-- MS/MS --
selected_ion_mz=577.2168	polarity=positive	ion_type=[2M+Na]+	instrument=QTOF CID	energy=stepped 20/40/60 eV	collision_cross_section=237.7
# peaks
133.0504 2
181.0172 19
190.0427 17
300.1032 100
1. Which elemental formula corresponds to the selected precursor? C30H38N2NaO4S2+
2. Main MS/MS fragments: 300.1032 C15H19NNaO2S+, 190.0427 C9H11NaOS+, 181.0172 C6H8NNaO2S+
3. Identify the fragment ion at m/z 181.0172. C6H8NNaO2S+
4. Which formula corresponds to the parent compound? C15H19NO2S
5. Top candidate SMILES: Cc1ccc(C)c(CS(=O)Cc2nc(C)c(C)o2)c1
